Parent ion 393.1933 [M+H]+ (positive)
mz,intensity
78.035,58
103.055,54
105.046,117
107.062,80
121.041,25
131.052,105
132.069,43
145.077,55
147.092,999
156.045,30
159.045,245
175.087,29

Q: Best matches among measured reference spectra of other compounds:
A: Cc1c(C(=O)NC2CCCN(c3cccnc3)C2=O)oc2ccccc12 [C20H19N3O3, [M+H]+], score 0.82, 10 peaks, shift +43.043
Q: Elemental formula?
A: C22H24N4O3
Q: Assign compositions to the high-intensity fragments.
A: 159.045 C10H7O2+; 147.092 C9H11N2+; 105.046 C6H5N2+
Q: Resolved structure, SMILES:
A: CN(C)Cc1c(C(=O)NC2CCCN(c3cccnc3)C2=O)oc2ccccc12
Q: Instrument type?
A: Bruker timsTOF Pro 2
Q: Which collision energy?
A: 60 eV
Q: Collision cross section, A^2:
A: 191.7
